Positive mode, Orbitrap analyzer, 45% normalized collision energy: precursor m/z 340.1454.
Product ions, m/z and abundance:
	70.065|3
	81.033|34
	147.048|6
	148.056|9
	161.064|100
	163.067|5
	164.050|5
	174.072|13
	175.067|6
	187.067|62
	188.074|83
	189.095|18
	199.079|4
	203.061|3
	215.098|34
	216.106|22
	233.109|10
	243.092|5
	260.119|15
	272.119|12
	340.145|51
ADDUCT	[M+H]+
FORMULA	C19H18FN3O2
PRECURSOR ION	C19H19FN3O2+
FRAGMENTS	216.106 C13H13FN2+; 215.098 C13H12FN2+; 188.074 C11H9FN2+; 187.067 C11H8FN2+; 81.033 C5H5O+
SMILES	O=C(NCc1ccco1)C1CCCN1c1ccnc2c(F)cccc12
